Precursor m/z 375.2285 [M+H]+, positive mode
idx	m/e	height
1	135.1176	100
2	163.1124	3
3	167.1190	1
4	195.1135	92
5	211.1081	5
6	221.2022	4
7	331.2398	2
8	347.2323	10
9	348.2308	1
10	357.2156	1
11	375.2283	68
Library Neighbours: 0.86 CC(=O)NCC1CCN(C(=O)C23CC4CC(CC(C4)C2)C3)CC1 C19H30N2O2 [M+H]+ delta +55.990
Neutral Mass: 374.2206
Candidate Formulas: C21H30N2O4 (+1.8 ppm), C16H30F4N2O3 (+5.3 ppm), C21H30F4O (-5.5 ppm), C21H31ClN4 (-6.7 ppm), C13H31FN4O7 (+9.5 ppm); 42 CHNOPSFCl formulas within 10 ppm
Formula: C21H30N2O4
Precursor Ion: C21H31N2O4+
Fragments: 347.2323 C20H31N2O3+; 195.1135 C10H15N2O2+; 135.1176 C10H15+
Smiles: O=C(N1CCN(C(=O)C2(C(=O)O)CCC2)CC1)C12CC3CC(CC(C3)C1)C2
Instrument: Bruker timsTOF Pro 2
Collision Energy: 20 eV
Ccs: 190.9
